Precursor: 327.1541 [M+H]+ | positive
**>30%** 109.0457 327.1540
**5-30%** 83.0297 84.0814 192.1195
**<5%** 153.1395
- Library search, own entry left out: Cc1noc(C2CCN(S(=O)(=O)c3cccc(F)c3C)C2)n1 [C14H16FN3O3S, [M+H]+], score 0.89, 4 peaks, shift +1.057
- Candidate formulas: C14H17F3N6 (+0.4 ppm), C16H23FN2O2S (+1.2 ppm), C11H24ClFN6S (+3.8 ppm), C12H23FN2O7 (-6.5 ppm); 44 CHNOPSFCl formulas within 10 ppm
- Formula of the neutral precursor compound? C16H23FN2O2S
- Formula, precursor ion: C16H24FN2O2S+
- Can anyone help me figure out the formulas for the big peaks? 109.0457 C7H6F+; 84.0814 C5H10N+
- What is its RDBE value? 6
- What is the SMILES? O=S(=O)(Cc1ccc(F)cc1)N1CCCC1CN1CCCC1
- Instrument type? Bruker timsTOF Pro 2
- CE: 20/40/60 eV combined
- CCS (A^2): 168.2
